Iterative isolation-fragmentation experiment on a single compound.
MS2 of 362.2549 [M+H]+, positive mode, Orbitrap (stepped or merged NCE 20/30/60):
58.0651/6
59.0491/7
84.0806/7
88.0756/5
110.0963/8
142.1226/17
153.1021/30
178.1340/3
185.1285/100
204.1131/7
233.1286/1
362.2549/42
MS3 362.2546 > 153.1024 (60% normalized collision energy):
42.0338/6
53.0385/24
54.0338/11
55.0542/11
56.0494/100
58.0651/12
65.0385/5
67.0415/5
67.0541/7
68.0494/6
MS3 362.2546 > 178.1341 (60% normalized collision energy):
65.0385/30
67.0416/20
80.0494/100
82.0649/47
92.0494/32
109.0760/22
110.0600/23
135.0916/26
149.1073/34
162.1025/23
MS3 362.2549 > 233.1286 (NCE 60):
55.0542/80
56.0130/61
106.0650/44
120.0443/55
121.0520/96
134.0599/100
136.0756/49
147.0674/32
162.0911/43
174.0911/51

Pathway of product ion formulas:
C19H32N5O2+ -(C11H19N3O)-> C8H13N2O+
C19H32N5O2+ -(C9H16N2O2)-> C10H16N3+
1. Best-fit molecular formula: C19H31N5O2
2. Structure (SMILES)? COCCN1CCC(NC(=O)N2CCc3cnc(C(C)C)nc3C2)CC1
